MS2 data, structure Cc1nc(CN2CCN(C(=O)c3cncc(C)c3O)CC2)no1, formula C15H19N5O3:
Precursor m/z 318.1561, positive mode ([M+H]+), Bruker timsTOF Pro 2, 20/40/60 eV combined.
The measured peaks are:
Intense: m/z 234.1243,136.0400,179.0819,99.0923,318.1567
Moderate: m/z 135.0558,183.1245,92.0501,108.0449,70.0660,80.0502
Faint: m/z 205.0978,84.0689,300.1461,140.0826
Collision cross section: 174.5
